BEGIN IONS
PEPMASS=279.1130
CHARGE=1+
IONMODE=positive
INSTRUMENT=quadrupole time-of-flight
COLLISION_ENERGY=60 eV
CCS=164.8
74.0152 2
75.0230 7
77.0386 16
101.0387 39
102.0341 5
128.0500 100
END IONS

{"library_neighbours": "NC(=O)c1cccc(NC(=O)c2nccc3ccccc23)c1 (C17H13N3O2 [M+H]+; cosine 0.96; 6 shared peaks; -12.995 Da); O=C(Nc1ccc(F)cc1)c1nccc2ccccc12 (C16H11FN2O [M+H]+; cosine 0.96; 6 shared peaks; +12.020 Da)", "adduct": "[M+H]+", "candidate_formulas": "C17H14N2O2 (+0.7 ppm), C9H18N4O4S (+3.0 ppm), C10H19FN4S2 (+7.9 ppm), C15H13F3N2 (+9.5 ppm); 29 CHNOPSFCl formulas within 10 ppm", "formula": "C17H14N2O2", "fragments": "128.0500 C9H6N+; 102.0341 C7H4N+; 77.0386 C6H5+; 75.0230 C6H3+", "smiles": "c1cc(OC)ccc1NC(=O)c1nccc2ccccc12"}
